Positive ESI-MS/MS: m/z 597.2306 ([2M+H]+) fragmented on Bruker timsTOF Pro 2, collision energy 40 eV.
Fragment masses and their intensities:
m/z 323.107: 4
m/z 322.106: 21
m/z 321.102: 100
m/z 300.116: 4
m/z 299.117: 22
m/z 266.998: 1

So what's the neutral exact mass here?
298.1129
Q: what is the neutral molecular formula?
C14H16F2N2O3
